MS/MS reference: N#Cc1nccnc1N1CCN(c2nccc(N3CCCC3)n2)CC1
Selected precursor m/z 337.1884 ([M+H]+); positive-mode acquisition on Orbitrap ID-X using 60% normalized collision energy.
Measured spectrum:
[
{93.044, 0.03}
{97.039, 0.02}
{120.055, 0.05} "C6H6N3+"
{131.060, 0.05} "C8H7N2+"
{147.066, 0.41} "C7H7N4+"
{149.082, 0.06} "C7H9N4+"
{150.102, 0.02} "C8H12N3+"
{166.097, 0.06}
{189.113, 0.05} "C10H13N4+"
{191.129, 1.00} "C10H15N4+"
{217.145, 0.05} "C12H17N4+"
{337.188, 0.03} "C17H21N8+"
]
